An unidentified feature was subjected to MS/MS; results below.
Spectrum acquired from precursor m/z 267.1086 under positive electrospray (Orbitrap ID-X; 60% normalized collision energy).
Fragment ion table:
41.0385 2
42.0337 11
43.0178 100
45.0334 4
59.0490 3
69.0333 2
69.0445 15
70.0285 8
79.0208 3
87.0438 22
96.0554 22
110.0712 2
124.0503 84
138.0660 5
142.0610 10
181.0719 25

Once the [M+H]+ adduct is accounted for, M = 267.1086 - 1.0073 = 266.1013 Da.
9 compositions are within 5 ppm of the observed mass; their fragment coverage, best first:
C11H14N4O4 -0.7 ppm, 99%
C9H16F2N4OS +0.1 ppm, 82%
C8H15FN4O5 -5.0 ppm, 63%
C11H22O3S2 +1.1 ppm, 50%
Checked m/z 181.0719 again - fits C7H9N4O2+ under C11H14N4O4, nothing fits under C9H16F2N4OS.
Best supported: C11H14N4O4, mass error -0.7 ppm, RDBE 7.
My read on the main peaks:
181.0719 C7H9N4O2+, loss of C4H6O2
87.0438 C4H7O2+, loss of C7H8N4O2
45.0334 C2H5O+, loss of C9H10N4O3
43.0178 C2H3O+, loss of C9H12N4O3
Assign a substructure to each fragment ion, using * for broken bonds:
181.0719 *n1cnc2c1c(=O)n(C)c(=O)n2C
87.0438 *CC1OCCO1
Q: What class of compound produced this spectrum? Organoheterocyclic compounds > Imidazopyrimidines > Purines and purine derivatives
Answer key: Doxofylline (C11H14N4O4); SMILES Cn1c(=O)c2c(ncn2CC2OCCO2)n(C)c1=O
